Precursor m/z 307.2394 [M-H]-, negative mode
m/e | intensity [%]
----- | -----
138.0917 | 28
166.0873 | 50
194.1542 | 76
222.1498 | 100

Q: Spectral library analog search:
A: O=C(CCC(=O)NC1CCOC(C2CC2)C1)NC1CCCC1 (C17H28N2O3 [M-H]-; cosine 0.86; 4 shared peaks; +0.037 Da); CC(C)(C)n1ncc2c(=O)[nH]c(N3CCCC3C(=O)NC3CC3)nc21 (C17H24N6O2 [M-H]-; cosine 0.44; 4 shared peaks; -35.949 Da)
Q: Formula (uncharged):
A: C18H32N2O2
Q: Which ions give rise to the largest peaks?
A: 222.1498 C13H20NO2-, 194.1542 C12H20NO-, 166.0873 C9H12NO2-
Q: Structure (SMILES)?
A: O=C(CCC(=O)NC1CCCC1)NCCCC1CCCCC1
Q: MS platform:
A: Bruker timsTOF Pro 2
Q: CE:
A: 40 eV
Q: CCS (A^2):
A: 184.5
